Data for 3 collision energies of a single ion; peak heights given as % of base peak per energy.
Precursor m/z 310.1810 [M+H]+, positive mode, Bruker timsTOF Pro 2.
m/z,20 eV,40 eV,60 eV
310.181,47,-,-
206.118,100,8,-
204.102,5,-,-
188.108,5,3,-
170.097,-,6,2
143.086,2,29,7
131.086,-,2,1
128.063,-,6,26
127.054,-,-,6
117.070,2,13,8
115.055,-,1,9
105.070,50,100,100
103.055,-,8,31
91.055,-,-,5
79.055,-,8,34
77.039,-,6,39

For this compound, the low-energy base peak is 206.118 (C12H16NO2+) and the high-energy base peak is 105.070 (C8H9+).
fragments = 206.118 C12H16NO2+, 143.086 C11H11+, 128.063 C10H8+, 117.070 C9H9+, 105.070 C8H9+, 103.055 C8H7+, 79.055 C6H7+, 77.039 C6H5+
formula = C20H23NO2
smiles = CC(c1ccccc1)N1CCC(c2ccccc2C(=O)O)CC1
